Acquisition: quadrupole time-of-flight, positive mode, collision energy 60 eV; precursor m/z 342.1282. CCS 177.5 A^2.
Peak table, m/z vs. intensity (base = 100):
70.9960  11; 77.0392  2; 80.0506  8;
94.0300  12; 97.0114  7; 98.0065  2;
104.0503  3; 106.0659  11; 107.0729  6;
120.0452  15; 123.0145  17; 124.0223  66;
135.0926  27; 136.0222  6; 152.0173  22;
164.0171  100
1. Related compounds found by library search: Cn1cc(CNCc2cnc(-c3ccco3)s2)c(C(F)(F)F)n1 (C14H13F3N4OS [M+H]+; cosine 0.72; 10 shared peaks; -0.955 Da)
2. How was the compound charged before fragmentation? [M+H]+
3. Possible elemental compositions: C13H22F3N3S2 (+0.6 ppm), C18H19N3O2S (+3.3 ppm), C14H25ClFNO3S (-5.4 ppm); 65 CHNOPSFCl formulas within 10 ppm
4. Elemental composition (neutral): C18H19N3O2S
5. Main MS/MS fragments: 164.0171 C8H6NOS+, 135.0926 C8H11N2+, 124.0223 C6H6NS+
6. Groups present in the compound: amide, aniline nitrogen, benzene ring, furan, thiazole
7. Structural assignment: CCC(=O)Nc1ccc(C)c(NCc2cnc(-c3ccco3)s2)c1
